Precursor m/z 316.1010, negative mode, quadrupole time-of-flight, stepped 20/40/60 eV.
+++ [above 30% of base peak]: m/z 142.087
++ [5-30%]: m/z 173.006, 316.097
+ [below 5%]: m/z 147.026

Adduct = [M-H]-
Precursor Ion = C17H18NO3S-
Formula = C17H19NO3S
Rdbe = 9
Smiles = CC1CCC(C(=O)O)CN1C(=O)Cc1csc2ccccc12
